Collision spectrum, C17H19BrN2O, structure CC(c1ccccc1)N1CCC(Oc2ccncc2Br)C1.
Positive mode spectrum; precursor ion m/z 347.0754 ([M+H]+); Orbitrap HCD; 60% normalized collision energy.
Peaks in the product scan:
|MZ|RelativeIntensity|
|---|---|
|105.0695|100|
|70.0648|21|
|173.9549|13|
|79.0539|6|
|103.0539|5|
|95.0488|2|
